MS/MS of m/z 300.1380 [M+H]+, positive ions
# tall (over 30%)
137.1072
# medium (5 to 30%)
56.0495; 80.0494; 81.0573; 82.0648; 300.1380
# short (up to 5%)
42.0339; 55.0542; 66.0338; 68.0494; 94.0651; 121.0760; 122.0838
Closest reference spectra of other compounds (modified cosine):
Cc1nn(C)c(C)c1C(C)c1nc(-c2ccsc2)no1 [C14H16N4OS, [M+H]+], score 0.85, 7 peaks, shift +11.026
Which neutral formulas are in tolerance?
C11H15F2N7O (+0.4 ppm), C13H21N3O3S (+1.2 ppm), C10H22FN3O4S (-2.6 ppm), C14H14FN7 (+4.2 ppm); 17 CHNOPSFCl formulas within 5 ppm
Molecular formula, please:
C13H21N3O3S
Formula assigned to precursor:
C13H22N3O3S+
Tentative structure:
Cc1c(C(C)C(=O)N2CCS(=O)(=O)CC2)c(C)nn1C
Instrument:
Orbitrap ID-X, MSn scans merged into one pseudo-MS2
Energy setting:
merged NCE 20/30/40/60
